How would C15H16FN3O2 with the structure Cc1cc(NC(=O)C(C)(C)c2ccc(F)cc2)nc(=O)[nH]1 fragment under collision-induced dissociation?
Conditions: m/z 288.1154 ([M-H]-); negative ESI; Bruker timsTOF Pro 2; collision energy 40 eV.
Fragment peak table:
Intense: 123.044, 124.052 [C5H6N3O-], 205.078, 245.109 | Moderate: 65.014 [C3HN2-], 80.037 [C4H4N2-], 81.046 [C4H5N2-], 108.032 [C5H4N2O-], 150.031 [C6H4N3O2-], 288.116 [C15H15FN3O2-] | Faint: 108.035, 109.040 [C5H5N2O-]
